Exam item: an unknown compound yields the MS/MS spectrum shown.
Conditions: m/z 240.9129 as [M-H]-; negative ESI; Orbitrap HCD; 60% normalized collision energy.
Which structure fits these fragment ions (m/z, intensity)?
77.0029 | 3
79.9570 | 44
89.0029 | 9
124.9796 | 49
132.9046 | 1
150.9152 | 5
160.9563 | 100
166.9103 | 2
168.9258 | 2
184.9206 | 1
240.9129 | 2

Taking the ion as [M-H]-, the neutral mass is 240.9129 + 1.0073 = 241.9202 Da.
Candidates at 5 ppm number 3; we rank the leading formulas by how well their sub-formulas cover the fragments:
C6H4Cl2O4S -2.3 ppm, 95%
C5H4ClO5PS -1.6 ppm, 91%
C7H5Cl2FS2 +3.3 ppm, 0%
The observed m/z 89.0029 matches C6HO-, which is contained in C6H4Cl2O4S and absent from C5H4ClO5PS.
The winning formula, C6H4Cl2O4S, shows a -2.3 ppm deviation and RDBE 4.
Which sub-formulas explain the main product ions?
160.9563 C6H3Cl2O-, loss of sulfur trioxide (O3S)
124.9796 C6H2ClO-, loss of ClHO3S
89.0029 C6HO-, loss of Cl2H2O3S
79.9570 O3S-, loss of C6H3Cl2O; SO3 radical anion
Cleavage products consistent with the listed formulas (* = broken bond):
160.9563 *c1cc(Cl)cc(Cl)c1O
79.9570 *S(=O)(=O)O
Everything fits O=S(=O)(O)c1cc(Cl)cc(Cl)c1O, a C6H4Cl2O4S molecule.
